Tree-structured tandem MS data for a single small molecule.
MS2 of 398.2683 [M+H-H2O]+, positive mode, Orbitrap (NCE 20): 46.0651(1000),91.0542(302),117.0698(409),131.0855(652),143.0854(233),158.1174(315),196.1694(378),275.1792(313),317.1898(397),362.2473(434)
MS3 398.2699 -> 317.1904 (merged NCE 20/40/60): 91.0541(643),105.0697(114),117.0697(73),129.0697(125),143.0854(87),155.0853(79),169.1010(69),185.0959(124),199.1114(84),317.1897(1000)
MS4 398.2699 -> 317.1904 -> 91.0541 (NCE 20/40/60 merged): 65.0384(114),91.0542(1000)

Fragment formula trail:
C25H36NO3+ -(C2H11NO2)-> C23H25O+ -(C16H18O)-> C7H7+
FORMULA: C25H37NO4
SMILES: C1(O)CC(O)C(C=CC(O)CCc2ccccc2)C1CC=CCCCC(=O)NCC
NAME: Bimatoprost
